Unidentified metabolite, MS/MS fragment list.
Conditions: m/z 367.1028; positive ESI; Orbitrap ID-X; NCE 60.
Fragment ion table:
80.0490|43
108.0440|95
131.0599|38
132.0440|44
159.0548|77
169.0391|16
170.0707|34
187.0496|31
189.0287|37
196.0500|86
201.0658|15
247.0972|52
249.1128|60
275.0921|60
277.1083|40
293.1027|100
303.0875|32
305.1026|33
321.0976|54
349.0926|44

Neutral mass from [M+H]+: 367.1028 - 1.0073 = 366.0955 Da.
The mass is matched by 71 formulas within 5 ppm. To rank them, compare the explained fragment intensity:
C18H14N4O5 -2.4 ppm, 100%
C12H15N8O4P +0.4 ppm, 97%
C9H13F3N10OS +2.4 ppm, 87%
C13H15ClN8O3 -0.1 ppm, 85%
C11H11FN10O4 +1.8 ppm, 83%
Fragments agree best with C18H14N4O5, which has 14 rings plus double bonds and a -2.4 ppm error.
Main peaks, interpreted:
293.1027 C16H13N4O2+, loss of C2H2O3
275.0921 C16H11N4O+, loss of C2H4O4
249.1128 C15H13N4+, loss of C3H2O5
196.0500 C11H6N3O+, loss of C7H9NO4
108.0440 C6H6NO+, loss of C12H9N3O4
Structural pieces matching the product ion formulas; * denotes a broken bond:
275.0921 *c1ccc(Nc2nccc(Nc3ccc(O)c(*)c3)n2)cc1
196.0500 *C(=O)c1ccc(Nc2nccc(*)n2)cc1
108.0440 *Nc1ccc(O)c(*)c1
Verdict: O=C(O)c1ccc(Nc2nccc(Nc3ccc(O)c(C(=O)O)c3)n2)cc1 (formula C18H14N4O5).
